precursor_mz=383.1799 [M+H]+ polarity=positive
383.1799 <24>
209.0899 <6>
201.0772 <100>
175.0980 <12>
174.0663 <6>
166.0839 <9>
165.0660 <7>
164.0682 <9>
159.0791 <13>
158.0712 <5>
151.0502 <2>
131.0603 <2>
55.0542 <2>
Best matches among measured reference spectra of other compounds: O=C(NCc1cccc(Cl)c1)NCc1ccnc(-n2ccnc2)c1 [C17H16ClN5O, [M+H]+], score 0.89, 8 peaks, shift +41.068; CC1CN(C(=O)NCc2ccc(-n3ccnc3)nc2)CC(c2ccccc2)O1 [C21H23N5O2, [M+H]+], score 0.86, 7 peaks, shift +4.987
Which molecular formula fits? C17H21F3N6O
Propose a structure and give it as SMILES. n1ccn(-c2cc(CNC(=O)NCC3CCN(CC(F)(F)F)C3)ccn2)c1
Instrument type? Orbitrap ID-X
Energy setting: stepped or merged NCE 20/45/60
